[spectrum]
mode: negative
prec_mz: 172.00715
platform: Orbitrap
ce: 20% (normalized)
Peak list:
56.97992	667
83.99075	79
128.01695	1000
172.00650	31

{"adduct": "[M-H]-", "formula": "C6H7NO3S", "precursor_ion": "C6H6NO3S-", "fragments": "128.01695 C5H6NOS-, 83.99075 C3H2NS-", "smiles": "CC(O)c1ncc(C(=O)O)s1"}
